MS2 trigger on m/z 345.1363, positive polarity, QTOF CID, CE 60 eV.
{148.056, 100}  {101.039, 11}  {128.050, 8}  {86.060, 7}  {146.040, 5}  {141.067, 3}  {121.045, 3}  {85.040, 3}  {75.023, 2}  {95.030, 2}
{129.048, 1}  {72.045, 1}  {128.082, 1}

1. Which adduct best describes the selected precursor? [M+H]+
2. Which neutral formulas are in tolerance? C17H17FN4O3 (+1.6 ppm), C9H18F6N4O3 (+2.1 ppm), C17H22F2O3S (+9.4 ppm); 72 CHNOPSFCl formulas within 10 ppm
3. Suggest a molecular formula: C17H17FN4O3
4. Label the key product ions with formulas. 148.056 C9H7FN+; 146.040 C9H5FN+; 101.039 C8H5+; 86.060 C4H8NO+
5. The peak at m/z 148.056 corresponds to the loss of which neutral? C8H11N3O3
6. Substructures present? amide, benzene ring, indole, morpholine, aryl fluoride
7. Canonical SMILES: Cc1nnc(C2CN(C(=O)Cc3c[nH]c4ccc(F)cc34)CCO2)o1
8. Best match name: 2-(5-fluoro-1H-indol-3-yl)-1-[2-(5-methyl-1,3,4-oxadiazol-2-yl)morpholin-4-yl]ethan-1-one
